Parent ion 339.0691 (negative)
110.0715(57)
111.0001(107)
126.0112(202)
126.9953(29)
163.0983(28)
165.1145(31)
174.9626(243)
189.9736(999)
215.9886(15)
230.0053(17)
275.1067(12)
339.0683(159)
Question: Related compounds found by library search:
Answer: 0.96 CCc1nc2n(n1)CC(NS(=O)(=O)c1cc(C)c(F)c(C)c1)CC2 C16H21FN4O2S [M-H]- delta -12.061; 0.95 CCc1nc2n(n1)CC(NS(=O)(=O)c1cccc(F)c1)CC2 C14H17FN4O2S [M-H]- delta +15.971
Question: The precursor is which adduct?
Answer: [M-H]-
Question: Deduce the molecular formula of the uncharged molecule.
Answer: C14H17ClN4O2S
Question: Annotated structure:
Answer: CCc1nc2n(n1)CC(NS(=O)(=O)c1ccc(Cl)cc1)CC2
Question: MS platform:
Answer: Bruker timsTOF Pro 2
Question: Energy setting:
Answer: 40 eV
Question: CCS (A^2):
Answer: 180.6
